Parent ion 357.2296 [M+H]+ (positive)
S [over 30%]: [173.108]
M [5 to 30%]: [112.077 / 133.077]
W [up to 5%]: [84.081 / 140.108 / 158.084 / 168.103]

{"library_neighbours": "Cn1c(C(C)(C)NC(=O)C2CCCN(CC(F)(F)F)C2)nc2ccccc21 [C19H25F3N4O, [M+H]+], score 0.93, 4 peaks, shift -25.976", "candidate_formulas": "C14H34Cl2N6 (+0.3 ppm), C20H28N4O2 (+3.1 ppm), C20H36OS2 (+4.4 ppm); 34 CHNOPSFCl formulas within 10 ppm", "formula": "C20H28N4O2", "fragments": "173.108 C11H13N2+; 133.077 C8H9N2+; 112.077 C6H10NO+", "diagnostic_ions": "84.081 = tetrahydropyridinium (piperidine type)", "groups": "amide, benzene ring, piperidine, imidazole", "smiles": "c12ccccc1nc(C(C)(C)NC(=O)C1CCCN(C(=O)CC)C1)n2C", "instrument": "Bruker timsTOF Pro 2", "collision_energy": "40 eV", "ccs": "181.3"}
